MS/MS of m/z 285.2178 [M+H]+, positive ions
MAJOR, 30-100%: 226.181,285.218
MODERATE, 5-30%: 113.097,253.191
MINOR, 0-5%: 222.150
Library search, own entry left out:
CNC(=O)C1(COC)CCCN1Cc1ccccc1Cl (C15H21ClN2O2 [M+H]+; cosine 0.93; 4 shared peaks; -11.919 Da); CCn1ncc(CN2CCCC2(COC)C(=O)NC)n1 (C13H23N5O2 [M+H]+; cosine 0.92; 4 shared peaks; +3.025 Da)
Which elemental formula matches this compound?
C15H28N2O3
What's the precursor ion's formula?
C15H29N2O3+
Determine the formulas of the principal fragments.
253.191 C14H25N2O2+; 226.181 C13H24NO2+; 113.097 C7H13O+
Which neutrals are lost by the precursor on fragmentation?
CH4O (methanol) to 253.191
SMILES:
CNC(=O)C1(COC)CCCN1CCC1CCOCC1
Instrument:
Bruker timsTOF Pro 2
Collision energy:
20 eV
Collision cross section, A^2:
171.6
